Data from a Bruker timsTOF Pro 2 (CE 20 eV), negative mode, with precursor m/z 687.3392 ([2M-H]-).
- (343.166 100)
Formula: C19H24N2O4
Precursor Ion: C38H47N4O8-
